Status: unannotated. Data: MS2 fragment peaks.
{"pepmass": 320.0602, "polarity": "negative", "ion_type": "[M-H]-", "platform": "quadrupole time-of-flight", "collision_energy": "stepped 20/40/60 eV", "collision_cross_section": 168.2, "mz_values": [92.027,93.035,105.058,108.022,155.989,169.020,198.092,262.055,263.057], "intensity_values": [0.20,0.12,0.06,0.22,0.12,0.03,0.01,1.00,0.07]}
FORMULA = C15H15NO5S
SMILES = Cc1cccc(NS(=O)(=O)c2ccc(OCC(=O)O)cc2)c1
